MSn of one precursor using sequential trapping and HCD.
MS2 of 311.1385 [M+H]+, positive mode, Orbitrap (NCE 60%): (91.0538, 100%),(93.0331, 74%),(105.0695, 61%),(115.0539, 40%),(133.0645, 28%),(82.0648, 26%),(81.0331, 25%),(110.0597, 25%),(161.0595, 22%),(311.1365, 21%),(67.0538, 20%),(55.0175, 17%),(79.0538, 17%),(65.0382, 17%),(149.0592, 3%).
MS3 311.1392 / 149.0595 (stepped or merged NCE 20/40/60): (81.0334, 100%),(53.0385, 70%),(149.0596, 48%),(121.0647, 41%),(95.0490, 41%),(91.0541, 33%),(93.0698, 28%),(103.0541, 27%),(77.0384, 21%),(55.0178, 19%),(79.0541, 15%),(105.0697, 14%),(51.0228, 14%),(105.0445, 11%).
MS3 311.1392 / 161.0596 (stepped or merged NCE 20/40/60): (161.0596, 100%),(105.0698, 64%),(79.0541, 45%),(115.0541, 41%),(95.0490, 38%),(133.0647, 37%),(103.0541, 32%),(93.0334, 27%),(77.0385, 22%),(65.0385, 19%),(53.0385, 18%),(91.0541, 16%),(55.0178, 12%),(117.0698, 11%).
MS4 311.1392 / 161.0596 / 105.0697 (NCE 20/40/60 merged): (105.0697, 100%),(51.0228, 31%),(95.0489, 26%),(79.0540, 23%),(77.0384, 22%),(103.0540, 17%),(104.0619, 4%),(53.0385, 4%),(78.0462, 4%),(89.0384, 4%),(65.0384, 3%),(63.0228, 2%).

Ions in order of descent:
C18H19N2O3+, minus C9H10N2O gives C9H9O2+
C18H19N2O3+, minus C8H10N2O gives C10H9O2+, minus C2O2 gives C8H9+
FORMULA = C18H18N2O3
SMILES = O=C(NCc1ccccc1)NCC(c1ccco1)c1ccco1
